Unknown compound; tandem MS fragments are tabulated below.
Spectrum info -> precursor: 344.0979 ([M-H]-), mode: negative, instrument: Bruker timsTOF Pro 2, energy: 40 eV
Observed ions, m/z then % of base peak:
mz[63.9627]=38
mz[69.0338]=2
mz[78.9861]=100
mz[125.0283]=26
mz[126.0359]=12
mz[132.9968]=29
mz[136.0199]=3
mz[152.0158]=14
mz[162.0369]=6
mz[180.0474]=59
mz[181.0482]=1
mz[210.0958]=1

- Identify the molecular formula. C15H20FNO5S
- What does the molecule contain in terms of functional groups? amide, sulfone, benzene ring, aryl fluoride
- Enter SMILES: CS(=O)(=O)CCC(=O)Nc1cc(F)ccc1OCC1CCCO1
- What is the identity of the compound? N-{5-fluoro-2-[(oxolan-2-yl)methoxy]phenyl}-3-methanesulfonylpropanamide
